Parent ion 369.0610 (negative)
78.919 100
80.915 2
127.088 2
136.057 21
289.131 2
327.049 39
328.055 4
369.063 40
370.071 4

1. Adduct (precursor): [M-H]-
2. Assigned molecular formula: C16H20BrFN2O2
3. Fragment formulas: 327.049 C14H17BrFN2O-; 136.057 C8H7FN-; 78.919 Br-
4. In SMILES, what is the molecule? CC(=O)N1CCCC(C(=O)NCCc2ccc(F)c(Br)c2)C1
5. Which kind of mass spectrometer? Bruker timsTOF Pro 2
6. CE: 20/40/60 eV combined
7. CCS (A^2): 180.8
